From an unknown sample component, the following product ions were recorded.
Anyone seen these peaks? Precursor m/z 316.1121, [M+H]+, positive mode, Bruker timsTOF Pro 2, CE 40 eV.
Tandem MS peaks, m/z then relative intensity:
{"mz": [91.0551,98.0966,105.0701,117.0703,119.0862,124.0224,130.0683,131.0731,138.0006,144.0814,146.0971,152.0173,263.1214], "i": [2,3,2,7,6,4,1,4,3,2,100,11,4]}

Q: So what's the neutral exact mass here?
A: 315.1041
Q: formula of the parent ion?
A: C16H18N3O2S+
Q: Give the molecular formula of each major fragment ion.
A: 152.0173 C7H6NOS+, 146.0971 C10H12N+, 117.0703 C9H9+
Q: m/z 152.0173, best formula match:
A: C7H6NOS+
Q: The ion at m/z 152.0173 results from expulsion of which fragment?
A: C9H12N2O
Q: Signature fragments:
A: 91.0551 = benzyl/tropylium
Q: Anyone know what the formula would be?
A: C16H17N3O2S
Q: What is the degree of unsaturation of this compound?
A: 10
Q: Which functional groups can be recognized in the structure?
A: amide; tertiary amine; benzene ring; thiophene
Q: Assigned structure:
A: NC(=O)c1ccsc1NC(=O)CN1CCc2ccccc2C1
